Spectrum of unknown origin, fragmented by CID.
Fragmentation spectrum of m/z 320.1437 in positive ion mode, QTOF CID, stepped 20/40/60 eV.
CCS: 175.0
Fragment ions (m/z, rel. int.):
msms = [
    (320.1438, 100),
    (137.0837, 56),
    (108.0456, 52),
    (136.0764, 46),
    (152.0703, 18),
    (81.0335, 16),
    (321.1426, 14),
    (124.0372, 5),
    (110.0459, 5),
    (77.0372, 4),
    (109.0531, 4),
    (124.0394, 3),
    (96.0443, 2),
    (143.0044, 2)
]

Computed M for [M+Na]+: 320.1437 - 22.9892 = 297.1545
Got 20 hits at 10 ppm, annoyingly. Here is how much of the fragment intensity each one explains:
C16H21F2NO2 +1.5 ppm, 91%
C11H19N7O3 -1.5 ppm, 94%
C11H22ClF2N5 +4.4 ppm, 84%
C16H24FNOS -6.0 ppm, 81%
C16H21F2NO2 and C11H19N7O3 explain the fragments about equally well. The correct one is C16H21F2NO2 (+1.5 ppm, RDBE 6).
Fragment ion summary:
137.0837 C8H11NO+, loss of C8H10F2NaO
81.0335 C5H5O+, loss of C11H16F2NNaO
Everything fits COCCC1(CNC(=O)c2cc(F)ccc2F)CCCC1, a C16H21F2NO2 molecule.
Isomers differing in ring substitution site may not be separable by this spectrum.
